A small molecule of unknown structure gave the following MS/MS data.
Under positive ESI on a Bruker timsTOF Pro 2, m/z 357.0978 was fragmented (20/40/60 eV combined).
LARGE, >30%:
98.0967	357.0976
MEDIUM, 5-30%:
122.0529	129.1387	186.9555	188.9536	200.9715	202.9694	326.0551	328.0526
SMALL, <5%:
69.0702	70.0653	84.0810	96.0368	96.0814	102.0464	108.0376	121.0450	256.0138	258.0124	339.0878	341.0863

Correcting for [M+H]+, the parent compound comes out at 357.0978 - 1.0073 = 356.0905 Da.
Allowing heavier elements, C16H22BrFN2O fits at +1.6 ppm (RDBE 6).
The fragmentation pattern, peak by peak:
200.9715 C8H7BrF+, loss of C8H16N2O
186.9555 C7H5BrF+, loss of C9H18N2O
129.1387 C7H17N2+, loss of C9H6BrFO
122.0529 C8H7F+, loss of C8H16BrN2O
98.0967 C6H12N+, loss of C10H11BrFNO
Annotation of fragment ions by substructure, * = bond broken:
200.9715 *CCc1ccc(Br)cc1F
186.9555 *Cc1ccc(Br)cc1F
129.1387 *N1CCCC(CNC)C1
122.0529 *CCc1ccc(*)cc1F
Annotated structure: 3-(4-bromo-2-fluorophenyl)-1-{3-[(methylamino)methyl]piperidin-1-yl}propan-1-one (C16H22BrFN2O), CNCC1CCCN(C(=O)CCc2ccc(Br)cc2F)C1
